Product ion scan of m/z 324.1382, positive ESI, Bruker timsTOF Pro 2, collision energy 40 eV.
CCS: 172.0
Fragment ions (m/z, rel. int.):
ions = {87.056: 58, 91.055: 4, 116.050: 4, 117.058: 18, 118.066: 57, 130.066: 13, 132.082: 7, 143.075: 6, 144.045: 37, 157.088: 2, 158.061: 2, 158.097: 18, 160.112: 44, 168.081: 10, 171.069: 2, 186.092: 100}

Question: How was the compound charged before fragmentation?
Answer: [M+H]+
Question: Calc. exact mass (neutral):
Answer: 323.1304
Question: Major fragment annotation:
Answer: 186.092 C12H12NO+, 160.112 C11H14N+, 158.097 C11H12N+, 144.045 C9H6NO+, 130.066 C9H8N+, 118.066 C8H8N+, 117.058 C8H7N+, 87.056 C3H7N2O+
Question: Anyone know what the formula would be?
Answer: C15H21N3O3S
Question: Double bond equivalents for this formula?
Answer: 7
Question: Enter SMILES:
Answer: CCCn1c(C(=O)NCCNS(C)(=O)=O)cc2ccccc21
